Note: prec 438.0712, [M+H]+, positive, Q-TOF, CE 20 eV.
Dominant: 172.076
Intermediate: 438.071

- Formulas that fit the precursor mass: C19H20ClN3O3S2 (+1.1 ppm), C20H18F2NO4PS (-5.3 ppm), C12H25ClN3O6PS2 (+6.5 ppm); 301 CHNOPSFCl formulas within 10 ppm
- Which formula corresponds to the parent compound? C19H20ClN3O3S2
- What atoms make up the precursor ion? C19H21ClN3O3S2+
- Identify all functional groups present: amide; sulfonamide; benzene ring; indole; piperazine; thiophene; aryl chloride
- Which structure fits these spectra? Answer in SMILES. CCn1cc(C(=O)N2CCN(S(=O)(=O)c3ccc(Cl)s3)CC2)c2ccccc21
